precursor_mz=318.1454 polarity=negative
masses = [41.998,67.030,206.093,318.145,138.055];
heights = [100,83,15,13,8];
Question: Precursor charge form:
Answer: [M-H]-
Question: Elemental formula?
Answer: C16H21N3O4
Question: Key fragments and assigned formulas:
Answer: 206.093 C10H12N3O2-, 138.055 C7H8NO2-, 67.030 C3H3N2-, 41.998 CNO-
Question: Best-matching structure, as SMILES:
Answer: COCc1ccc(C(=O)NC2CC(Cn3ccnc3)CC2O)o1
Question: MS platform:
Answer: Orbitrap ID-X
Question: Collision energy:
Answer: NCE 30
